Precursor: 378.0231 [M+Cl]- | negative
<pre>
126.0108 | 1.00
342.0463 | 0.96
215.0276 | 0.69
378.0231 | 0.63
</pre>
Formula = C17H14ClN3OS
Fragments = 342.0463 C17H13ClN3OS-
Smiles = c1cccc(NC(=O)NCc2ccnc(-c3cccs3)c2)c1Cl
Instrument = Orbitrap ID-X
Collision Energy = NCE 15/20/60 merged
